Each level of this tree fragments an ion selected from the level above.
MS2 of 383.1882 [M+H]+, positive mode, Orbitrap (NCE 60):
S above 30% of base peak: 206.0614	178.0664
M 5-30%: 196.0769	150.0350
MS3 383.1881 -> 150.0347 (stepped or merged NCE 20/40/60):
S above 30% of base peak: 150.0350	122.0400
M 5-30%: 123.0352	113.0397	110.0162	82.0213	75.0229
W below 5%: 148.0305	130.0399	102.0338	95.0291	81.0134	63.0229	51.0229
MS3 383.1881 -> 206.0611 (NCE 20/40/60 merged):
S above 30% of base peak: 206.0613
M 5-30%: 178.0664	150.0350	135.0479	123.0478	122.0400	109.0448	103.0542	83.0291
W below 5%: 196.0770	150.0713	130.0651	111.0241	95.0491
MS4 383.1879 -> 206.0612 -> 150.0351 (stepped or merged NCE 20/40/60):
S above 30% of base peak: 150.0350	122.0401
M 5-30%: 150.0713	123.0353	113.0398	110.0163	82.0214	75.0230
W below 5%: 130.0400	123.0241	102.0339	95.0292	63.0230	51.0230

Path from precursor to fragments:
C21H24FN4O2+ -(C13H19N3O)-> C8H5FNO+
C21H24FN4O2+ -(C10H15N3)-> C11H9FNO2+ -(C3H4O)-> C8H5FNO+
Which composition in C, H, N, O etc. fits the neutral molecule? C21H23FN4O2. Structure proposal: c1(F)ccc(N2CCCC2=O)cc1C(=O)N1CCN(c2cnccc2C)CC1.
